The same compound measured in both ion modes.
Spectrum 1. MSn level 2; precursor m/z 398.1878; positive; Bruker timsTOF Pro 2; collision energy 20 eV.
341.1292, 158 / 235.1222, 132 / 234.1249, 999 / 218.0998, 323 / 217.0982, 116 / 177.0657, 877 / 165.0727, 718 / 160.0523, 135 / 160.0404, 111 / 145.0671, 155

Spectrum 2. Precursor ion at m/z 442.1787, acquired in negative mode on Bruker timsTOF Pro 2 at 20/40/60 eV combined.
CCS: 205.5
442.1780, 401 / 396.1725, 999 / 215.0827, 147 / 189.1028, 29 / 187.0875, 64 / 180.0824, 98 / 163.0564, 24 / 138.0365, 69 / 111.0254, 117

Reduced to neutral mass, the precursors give 397.1805 from 398.1878 as [M+H]+, 397.1805 from 442.1787 as [M+HCOO]-.
Question: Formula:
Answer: C22H24FN3O3
Question: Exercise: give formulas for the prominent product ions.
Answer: from the [M+HCOO]- precursor, 396.1725 C22H23FN3O3-, 215.0827 C12H11N2O2-, 187.0875 C11H11N2O-, 138.0365 C7H5FNO-, 111.0254 C6H4FO-
Question: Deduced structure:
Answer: c1c(CNC(=O)NC2CCCOc3c(F)cccc32)cccc1C(=O)NC1CC1
